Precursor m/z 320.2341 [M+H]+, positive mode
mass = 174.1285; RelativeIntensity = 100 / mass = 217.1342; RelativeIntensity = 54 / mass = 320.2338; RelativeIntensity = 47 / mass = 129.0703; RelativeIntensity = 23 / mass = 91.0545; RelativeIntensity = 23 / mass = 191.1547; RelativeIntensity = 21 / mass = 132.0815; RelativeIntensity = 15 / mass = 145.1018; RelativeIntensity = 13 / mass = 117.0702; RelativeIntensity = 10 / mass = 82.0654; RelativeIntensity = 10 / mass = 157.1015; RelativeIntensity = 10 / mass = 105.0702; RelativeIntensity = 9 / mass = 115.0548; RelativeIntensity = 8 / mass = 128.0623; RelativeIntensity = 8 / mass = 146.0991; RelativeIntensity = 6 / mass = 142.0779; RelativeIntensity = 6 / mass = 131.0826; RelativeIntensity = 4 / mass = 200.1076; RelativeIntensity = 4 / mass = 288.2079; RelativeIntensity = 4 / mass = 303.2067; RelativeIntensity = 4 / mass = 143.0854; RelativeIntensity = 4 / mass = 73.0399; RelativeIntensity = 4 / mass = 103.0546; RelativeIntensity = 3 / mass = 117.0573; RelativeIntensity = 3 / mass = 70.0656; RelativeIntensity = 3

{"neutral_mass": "319.2260", "formula": "C18H29N3O2", "fragments": "217.1342 C13H17N2O+, 174.1285 C12H16N+, 129.0703 C10H9+", "smiles": "C1(CN)(c2ccccc2)CCN(C(=O)NC(CC)COC)CC1", "instrument": "Bruker timsTOF Pro 2", "collision_energy": "stepped 20/40/60 eV", "ccs": "180.6"}
